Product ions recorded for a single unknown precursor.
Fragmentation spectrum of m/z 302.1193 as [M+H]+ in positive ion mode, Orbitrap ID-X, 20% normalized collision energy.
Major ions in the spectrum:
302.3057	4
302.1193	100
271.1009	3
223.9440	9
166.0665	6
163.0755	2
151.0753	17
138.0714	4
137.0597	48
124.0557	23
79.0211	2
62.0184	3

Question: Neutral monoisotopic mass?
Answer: 301.1114
Question: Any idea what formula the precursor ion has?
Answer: C17H17FNO3+
Question: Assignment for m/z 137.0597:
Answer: C8H9O2+
Question: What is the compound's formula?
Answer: C17H16FNO3
Question: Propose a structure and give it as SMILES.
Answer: COc1cccc2c1OC(C)C(=O)N(c1ccccc1F)C2
